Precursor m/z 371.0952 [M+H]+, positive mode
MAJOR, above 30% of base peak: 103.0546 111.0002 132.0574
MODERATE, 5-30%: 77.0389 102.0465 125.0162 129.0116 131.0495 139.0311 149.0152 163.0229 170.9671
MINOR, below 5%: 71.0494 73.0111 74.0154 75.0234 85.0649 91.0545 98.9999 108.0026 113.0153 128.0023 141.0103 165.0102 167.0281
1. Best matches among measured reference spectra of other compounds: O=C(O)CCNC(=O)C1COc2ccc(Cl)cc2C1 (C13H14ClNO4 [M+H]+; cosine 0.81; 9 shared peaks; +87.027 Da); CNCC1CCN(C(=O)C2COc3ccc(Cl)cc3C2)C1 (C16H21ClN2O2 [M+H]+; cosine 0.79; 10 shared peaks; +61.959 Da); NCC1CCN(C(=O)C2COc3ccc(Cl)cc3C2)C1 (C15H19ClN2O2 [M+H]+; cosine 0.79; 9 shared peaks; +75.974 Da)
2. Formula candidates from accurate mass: C15H19ClN4O3S (+3.5 ppm), C17H16F2O7 (+4.1 ppm), C12H15ClN8O4 (-6.9 ppm), C15H16F2N4O3S (-8.6 ppm); 146 CHNOPSFCl formulas within 10 ppm
3. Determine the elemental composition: C15H19ClN4O3S
4. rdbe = 8
5. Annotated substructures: alcohol, thioether, benzene ring, aryl chloride
6. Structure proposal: OC(COc1ccc(Cl)cc1)CSc1nnnn1CC1CCCO1
7. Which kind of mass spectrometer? Bruker timsTOF Pro 2
8. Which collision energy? 60 eV
9. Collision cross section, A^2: 187.6
